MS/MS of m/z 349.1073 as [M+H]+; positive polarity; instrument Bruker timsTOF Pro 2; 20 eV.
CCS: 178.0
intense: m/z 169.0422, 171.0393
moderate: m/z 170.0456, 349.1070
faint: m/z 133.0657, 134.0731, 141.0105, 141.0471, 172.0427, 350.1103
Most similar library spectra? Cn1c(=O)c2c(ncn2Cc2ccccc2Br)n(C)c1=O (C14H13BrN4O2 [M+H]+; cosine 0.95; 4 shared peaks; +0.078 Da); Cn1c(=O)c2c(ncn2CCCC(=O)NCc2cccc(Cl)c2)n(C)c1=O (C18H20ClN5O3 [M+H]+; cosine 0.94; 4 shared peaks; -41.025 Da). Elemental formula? C16H17ClN4O3. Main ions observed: 169.0422 C9H10ClO+. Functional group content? benzene ring, imidazole, pyrimidine, aryl chloride. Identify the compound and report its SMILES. CCOc1cccc(Cl)c1Cn1cnc2c1c(=O)n(C)c(=O)n2C.
